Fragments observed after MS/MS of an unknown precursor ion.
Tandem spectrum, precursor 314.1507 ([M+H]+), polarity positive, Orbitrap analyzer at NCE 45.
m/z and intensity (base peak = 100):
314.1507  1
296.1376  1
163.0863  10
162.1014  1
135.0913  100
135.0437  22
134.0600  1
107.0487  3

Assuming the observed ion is [M+H]+, M is 314.1507 - 1.0073 = 313.1434 Da.
Note: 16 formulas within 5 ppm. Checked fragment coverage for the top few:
C10H19N9OS +0.3 ppm, 82%
C14H20FN3O4 -1.2 ppm, 98%
C17H19N3O3 +2.5 ppm, 98%
C15H24NO4P -2.8 ppm, 19%
C15H21F2N3S +3.2 ppm, 72%
Tied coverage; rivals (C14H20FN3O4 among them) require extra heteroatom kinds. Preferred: C17H19N3O3, +2.5 ppm, RDBE 10.
Top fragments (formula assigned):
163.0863 C9H11N2O+, loss of C8H9NO2
135.0913 C8H11N2+, loss of C9H9NO3
135.0437 C8H7O2+, loss of C9H13N3O
107.0487 C7H7O+, loss of C10H13N3O2
Structural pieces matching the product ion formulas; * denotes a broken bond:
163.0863 *C(=O)Cc1cn2c(n1)CCCC2
135.0913 *Cc1cn2c(n1)CCCC2
135.0437 *Cc1ccc(C(=O)O)cc1
107.0487 *C(=O)c1ccc(*)cc1
Hence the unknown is O=C(Cc1cn2c(n1)CCCC2)NCc1ccc(C(=O)O)cc1, corresponding to C17H19N3O3.
